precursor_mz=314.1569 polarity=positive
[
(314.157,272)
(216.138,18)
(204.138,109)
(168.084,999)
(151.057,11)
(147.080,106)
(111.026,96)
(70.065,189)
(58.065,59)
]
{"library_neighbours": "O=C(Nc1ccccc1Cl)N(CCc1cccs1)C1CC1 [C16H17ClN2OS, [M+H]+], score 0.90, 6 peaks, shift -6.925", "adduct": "[M+H]+", "formula": "C19H23NOS", "fragments": "204.138 C13H18NO+; 168.084 C9H14NS+; 147.080 C10H11O+; 111.026 C6H7S+; 70.065 C4H8N+", "smiles": "O=C(CCCc1ccccc1)N(CCc1cccs1)C1CC1", "instrument": "Orbitrap ID-X", "collision_energy": "15% (normalized)"}
